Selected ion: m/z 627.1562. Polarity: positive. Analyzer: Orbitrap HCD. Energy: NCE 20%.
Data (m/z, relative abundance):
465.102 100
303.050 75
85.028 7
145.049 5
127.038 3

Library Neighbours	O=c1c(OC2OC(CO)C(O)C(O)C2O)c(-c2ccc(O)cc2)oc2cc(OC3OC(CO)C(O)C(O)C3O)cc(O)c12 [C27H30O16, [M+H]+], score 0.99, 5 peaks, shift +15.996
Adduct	[M+H]+
Formula	C27H30O17
Fragments	465.102 C21H21O12+; 303.050 C15H11O7+; 145.049 C6H9O4+; 85.028 C4H5O2+
Neutral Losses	C6H10O5 (an anhydrohexose) to 465.102
Rdbe	13
Name	Linocinamarin
Smiles	O=c1c(OC2OC(CO)C(O)C(O)C2O)c(-c2ccc(O)cc2)oc2c(OC3OC(CO)C(O)C(O)C3O)c(O)cc(O)c12
